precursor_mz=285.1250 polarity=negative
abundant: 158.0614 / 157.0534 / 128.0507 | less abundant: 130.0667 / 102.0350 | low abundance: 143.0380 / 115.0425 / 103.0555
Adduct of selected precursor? [M-H]-
Composition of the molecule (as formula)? C16H18N2O3
Note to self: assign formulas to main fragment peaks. 158.0614 C10H8NO-; 157.0534 C10H7NO-; 143.0380 C9H5NO-; 130.0667 C9H8N-; 128.0507 C9H6N-
Product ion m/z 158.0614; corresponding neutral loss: C6H9NO2
Predicted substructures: amide; benzene ring; pyridine
Top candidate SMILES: Cn1c(C(=O)NCC2CCCO2)cc(=O)c2ccccc21
Instrument: Bruker timsTOF Pro 2
Which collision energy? 40 eV
CCS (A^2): 171.3
